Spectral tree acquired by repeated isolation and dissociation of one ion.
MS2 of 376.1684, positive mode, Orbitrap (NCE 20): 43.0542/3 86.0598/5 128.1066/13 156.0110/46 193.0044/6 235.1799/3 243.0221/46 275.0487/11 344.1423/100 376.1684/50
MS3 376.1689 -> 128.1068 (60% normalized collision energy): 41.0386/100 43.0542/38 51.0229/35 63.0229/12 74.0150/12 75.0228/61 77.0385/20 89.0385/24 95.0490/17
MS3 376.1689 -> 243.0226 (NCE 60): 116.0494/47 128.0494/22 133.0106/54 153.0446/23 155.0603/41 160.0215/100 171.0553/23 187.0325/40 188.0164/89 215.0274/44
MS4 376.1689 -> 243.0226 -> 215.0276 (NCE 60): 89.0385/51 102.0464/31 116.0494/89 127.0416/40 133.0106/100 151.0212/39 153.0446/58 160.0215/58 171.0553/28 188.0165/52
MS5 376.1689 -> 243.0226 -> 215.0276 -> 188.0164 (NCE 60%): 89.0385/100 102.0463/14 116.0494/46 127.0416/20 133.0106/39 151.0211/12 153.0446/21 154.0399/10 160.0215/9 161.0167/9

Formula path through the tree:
C19H26N3O3S+ -(C12H12N2O2S)-> C7H14NO+
C19H26N3O3S+ -(C7H19NO)-> C12H7N2O2S+ -(CO)-> C11H7N2OS+ -(CHN)-> C10H6NOS+
1. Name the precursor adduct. [M+H]+
2. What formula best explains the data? C19H25N3O3S
3. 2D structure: CCCN(CCC)C(=O)c1ccc(NC(=O)c2scnc2COC)cc1
